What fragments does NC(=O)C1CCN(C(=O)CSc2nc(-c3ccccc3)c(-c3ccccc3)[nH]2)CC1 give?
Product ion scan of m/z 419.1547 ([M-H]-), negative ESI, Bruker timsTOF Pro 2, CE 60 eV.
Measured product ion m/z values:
over 30%: 249.0500. 5 to 30%: 263.0657 / 217.0775. up to 5%: 147.0153 / 261.0496 / 219.0924.
